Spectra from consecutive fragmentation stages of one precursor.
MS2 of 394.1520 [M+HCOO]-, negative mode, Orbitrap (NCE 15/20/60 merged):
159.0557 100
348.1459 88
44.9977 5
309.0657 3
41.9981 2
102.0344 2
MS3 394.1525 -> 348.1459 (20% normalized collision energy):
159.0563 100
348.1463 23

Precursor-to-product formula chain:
C20H20N5O4- -(CH2O2)-> C19H18N5O2-
Question: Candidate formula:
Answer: C19H19N5O2
Question: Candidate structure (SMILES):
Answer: O=C(Cc1n[nH]c(=O)c2ccccc12)NC1CCN(c2ccccn2)C1
